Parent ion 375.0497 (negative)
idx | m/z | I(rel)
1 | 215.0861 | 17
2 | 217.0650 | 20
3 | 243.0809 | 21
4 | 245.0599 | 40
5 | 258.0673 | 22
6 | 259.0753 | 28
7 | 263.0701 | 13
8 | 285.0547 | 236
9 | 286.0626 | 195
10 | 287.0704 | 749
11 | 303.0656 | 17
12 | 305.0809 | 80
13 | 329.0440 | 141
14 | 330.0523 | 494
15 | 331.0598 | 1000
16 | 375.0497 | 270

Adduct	[M-H]-
Formula	C21H12O7
Fragments	331.0598 C20H11O5-; 330.0523 C20H10O5-; 287.0704 C19H11O3-
Name	6-Carboxyfluorescein
Smiles	O=C(O)c1ccc2c(c1)C1(OC2=O)c2ccc(O)cc2Oc2cc(O)ccc21
Instrument	Orbitrap ID-X
Collision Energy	NCE 20/30/60 merged
